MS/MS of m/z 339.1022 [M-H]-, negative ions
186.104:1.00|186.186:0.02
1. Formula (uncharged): C18H17ClN4O
2. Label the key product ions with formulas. 186.104 C11H12N3-
3. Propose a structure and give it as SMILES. O=C(Nc1cccc(Cl)c1)N1CCCC1c1nc2ccccc2[nH]1
4. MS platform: Bruker timsTOF Pro 2
5. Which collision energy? 20 eV
6. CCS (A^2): 182.1
